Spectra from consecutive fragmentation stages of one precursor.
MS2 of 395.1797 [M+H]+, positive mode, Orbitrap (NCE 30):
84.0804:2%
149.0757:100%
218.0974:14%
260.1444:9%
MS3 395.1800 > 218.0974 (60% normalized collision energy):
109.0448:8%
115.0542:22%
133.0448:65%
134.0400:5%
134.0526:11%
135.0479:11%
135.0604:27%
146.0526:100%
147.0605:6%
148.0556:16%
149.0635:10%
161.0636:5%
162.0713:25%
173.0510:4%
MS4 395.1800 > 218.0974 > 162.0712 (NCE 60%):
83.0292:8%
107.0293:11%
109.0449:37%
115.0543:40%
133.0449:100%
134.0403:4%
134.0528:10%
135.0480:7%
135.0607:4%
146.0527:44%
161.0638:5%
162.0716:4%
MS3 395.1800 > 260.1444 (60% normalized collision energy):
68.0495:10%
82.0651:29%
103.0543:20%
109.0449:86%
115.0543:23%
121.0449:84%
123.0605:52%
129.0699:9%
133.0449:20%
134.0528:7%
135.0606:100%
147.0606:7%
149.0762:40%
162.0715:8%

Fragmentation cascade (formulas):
C20H28FN2O3S+ -(C7H15NO2S)-> C13H13FNO+ -(C3H4O)-> C10H9FN+
C20H28FN2O3S+ -(C4H9NO2S)-> C16H19FNO+
- Give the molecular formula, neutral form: C20H27FN2O3S
- Structure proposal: O=C(N1CCC(N2CCS(=O)(=O)CC2)CC1)C1(c2cccc(F)c2)CCC1
